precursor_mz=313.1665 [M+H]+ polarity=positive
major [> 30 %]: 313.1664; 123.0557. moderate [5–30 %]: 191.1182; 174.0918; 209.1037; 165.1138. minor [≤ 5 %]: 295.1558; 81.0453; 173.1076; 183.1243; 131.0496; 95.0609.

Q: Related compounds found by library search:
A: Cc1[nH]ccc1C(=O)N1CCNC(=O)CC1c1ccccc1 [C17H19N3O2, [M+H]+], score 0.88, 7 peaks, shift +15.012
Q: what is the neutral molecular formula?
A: C17H20N4O2
Q: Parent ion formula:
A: C17H21N4O2+
Q: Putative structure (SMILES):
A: O=C1CC(c2ccccc2)N(C(=O)CCc2c[nH]cn2)CCN1
Q: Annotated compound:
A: 1-[3-(1H-imidazol-4-yl)propanoyl]-7-phenyl-1,4-diazepan-5-one
Q: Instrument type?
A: Bruker timsTOF Pro 2
Q: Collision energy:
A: 20 eV
Q: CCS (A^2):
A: 172.9
